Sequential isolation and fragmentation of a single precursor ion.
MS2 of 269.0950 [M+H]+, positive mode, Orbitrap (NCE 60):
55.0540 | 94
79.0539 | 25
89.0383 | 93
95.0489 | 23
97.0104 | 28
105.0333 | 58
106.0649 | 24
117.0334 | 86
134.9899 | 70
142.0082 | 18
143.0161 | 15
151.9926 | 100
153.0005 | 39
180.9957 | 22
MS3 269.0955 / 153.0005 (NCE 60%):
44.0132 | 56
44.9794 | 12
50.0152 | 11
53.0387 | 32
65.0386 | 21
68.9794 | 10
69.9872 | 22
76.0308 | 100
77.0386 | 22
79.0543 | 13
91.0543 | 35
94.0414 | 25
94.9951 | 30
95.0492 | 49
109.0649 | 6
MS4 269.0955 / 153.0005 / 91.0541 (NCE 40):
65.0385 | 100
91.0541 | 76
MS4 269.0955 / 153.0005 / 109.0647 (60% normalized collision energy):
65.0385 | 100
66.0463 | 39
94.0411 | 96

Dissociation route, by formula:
C12H17N2O3S+, minus C5H12N2O gives C7H5O2S+
formula: C12H16N2O3S
smiles: C1CC1CNC(=O)c1cc(C)ccc1S(N)(=O)=O
